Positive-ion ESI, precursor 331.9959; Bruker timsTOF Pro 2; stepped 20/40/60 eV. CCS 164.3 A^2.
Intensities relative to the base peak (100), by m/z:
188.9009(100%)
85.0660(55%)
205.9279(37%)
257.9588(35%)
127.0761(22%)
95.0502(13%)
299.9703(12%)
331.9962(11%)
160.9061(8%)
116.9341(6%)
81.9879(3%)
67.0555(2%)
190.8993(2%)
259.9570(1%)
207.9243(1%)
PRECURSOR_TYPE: [M+H]+
Elemental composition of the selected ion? C12H15BrNO3S+
Give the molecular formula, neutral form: C12H14BrNO3S
Determine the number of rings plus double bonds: 6
Which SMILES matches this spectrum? COC(=O)CC(NC(=O)c1ccc(Br)s1)C1CC1
